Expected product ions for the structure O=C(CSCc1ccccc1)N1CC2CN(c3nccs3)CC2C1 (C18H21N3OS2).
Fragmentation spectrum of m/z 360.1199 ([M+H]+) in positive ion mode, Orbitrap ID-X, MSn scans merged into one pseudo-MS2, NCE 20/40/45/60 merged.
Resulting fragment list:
41.039|0.02(C3H5+) 42.034|0.02(C2H4N+) 44.049|0.03(C2H6N+)
51.023|0.04(C4H3+) 63.023|0.04(C5H3+) 65.038|0.39(C5H5+)
86.006|0.04(C3H4NS+) 91.054|1.00(C7H7+) 113.017|0.02(C4H5N2S+)
196.090|0.27(C9H14N3S+) 286.137|0.06 360.120|0.79(C18H22N3OS2+)
